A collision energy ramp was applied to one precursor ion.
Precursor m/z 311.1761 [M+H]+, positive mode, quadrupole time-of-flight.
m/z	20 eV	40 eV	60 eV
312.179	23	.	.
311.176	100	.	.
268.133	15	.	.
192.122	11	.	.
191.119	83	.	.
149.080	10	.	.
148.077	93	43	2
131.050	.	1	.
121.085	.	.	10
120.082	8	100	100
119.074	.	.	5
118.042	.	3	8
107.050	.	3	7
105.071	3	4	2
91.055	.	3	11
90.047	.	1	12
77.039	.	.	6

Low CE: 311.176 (C19H23N2O2+) most intense. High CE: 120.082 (C8H10N+) most intense.
Formula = C19H22N2O2
Smiles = c1cc(CN2CCOCC2c2ccccc2)ccc1C(=O)NC
Name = N-methyl-4-[(3-phenylmorpholin-4-yl)methyl]benzamide
